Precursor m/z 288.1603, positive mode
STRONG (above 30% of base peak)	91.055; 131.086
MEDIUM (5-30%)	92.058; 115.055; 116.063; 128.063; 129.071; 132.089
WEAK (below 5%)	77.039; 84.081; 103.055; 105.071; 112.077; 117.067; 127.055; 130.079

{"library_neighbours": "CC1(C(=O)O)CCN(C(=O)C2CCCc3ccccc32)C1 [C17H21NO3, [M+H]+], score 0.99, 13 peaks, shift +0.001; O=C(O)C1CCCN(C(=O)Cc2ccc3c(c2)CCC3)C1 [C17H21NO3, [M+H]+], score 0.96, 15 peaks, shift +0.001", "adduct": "[M+H]+", "neutral_mass": "287.1521", "candidate_formulas": "C12H24F3NOS (-0.2 ppm), C8H23FN5O3P (+2.7 ppm), C17H21NO3 (+3.1 ppm), C7H19F2N7O3 (+4.5 ppm), C11H23F2NO5 (-4.9 ppm); 17 CHNOPSFCl formulas within 10 ppm", "formula": "C17H21NO3", "smiles": "O=C(O)C1CCN(C(=O)C2CCCc3ccccc32)CC1", "name": "1-(1,2,3,4-tetrahydronaphthalene-1-carbonyl)piperidine-4-carboxylic acid", "instrument": "Bruker timsTOF Pro 2", "collision_energy": "60 eV"}
